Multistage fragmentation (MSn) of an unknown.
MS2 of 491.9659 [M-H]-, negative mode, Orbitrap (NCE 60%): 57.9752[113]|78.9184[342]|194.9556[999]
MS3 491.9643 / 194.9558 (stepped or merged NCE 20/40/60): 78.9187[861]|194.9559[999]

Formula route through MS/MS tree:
C22H11BrN3O4S-, minus C15H7NO4S gives C7H4BrN2-
Formula: C22H12BrN3O4S
Smiles: N=C1SC(=Cc2ccc(-c3ccc4c(c3)C(=O)NC4=O)o2)C(=O)N1c1ccc(Br)cc1
Name: Bioymifi
